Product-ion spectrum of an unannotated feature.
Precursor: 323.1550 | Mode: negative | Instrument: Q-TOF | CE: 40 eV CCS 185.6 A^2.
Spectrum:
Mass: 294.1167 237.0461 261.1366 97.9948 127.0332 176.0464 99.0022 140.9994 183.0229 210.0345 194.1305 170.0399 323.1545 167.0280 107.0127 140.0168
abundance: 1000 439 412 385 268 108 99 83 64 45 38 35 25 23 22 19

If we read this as [M-H]-, the neutral should be 323.1550 + 1.0073 = 324.1623 Da.
Formula: C15H24N4O2S, +0.9 ppm, RDBE 6 (one of 31 candidates at 10 ppm).
Product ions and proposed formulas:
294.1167 C13H18N4O2S-, loss of C2H5
237.0461 C9H9N4O2S-, loss of C6H14
127.0332 C5H7N2S-, loss of C10H16N2O2
99.0022 C3H3N2S-, loss of C12H20N2O2
97.9948 C3H2N2S-, loss of C12H21N2O2
Interpreted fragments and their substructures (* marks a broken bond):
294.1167 *Nc1ncc(C(=O)NC2CCC(=O)NC2C(C)(C)C)s1
237.0461 *Nc1ncc(C(=O)NC2CCC(=O)NC2*)s1
127.0332 *c1cnc(NCC)s1
99.0022 *Nc1ncc(*)s1
Spectrum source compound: CCNc1ncc(C(=O)NC2CCC(=O)NC2C(C)(C)C)s1, C15H24N4O2S.
